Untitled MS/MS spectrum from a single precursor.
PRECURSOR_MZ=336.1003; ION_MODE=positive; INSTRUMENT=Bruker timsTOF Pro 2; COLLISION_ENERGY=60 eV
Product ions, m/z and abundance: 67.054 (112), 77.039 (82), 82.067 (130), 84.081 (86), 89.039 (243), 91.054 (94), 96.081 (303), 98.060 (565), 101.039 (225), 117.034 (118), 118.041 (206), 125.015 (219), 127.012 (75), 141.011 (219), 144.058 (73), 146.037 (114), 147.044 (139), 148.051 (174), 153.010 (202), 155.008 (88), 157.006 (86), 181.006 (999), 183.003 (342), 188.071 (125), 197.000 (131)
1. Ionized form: [M+H]+
2. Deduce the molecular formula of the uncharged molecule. C17H18ClNO4
3. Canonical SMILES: O=c1cc(CN2CCOC3CCCC32)c2cc(Cl)c(O)cc2o1
